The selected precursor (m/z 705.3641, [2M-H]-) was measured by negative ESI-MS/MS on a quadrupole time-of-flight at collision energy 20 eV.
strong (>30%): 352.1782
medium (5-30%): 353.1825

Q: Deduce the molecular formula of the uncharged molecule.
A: C19H23N5O2
Q: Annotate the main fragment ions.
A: 352.1782 C19H22N5O2-
